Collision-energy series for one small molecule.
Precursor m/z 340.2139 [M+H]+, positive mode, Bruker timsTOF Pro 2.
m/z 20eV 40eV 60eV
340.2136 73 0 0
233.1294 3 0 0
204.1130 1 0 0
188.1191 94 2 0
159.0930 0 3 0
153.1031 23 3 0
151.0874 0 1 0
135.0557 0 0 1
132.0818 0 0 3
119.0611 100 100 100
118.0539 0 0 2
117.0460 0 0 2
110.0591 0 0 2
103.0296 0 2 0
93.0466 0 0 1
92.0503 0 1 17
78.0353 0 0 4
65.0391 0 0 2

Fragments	188.1191 C11H14N3+; 153.1031 C8H13N2O+; 119.0611 C7H7N2+; 92.0503 C6H6N+
Formula	C19H25N5O
Name	4-{[3-({2-[(dimethylamino)methyl]pyridin-4-yl}oxy)pyrrolidin-1-yl]methyl}-1-methyl-1H-pyrrole-2-carbonitrile
Smiles	CN(C)Cc1cc(OC2CCN(Cc3cc(C#N)n(C)c3)C2)ccn1
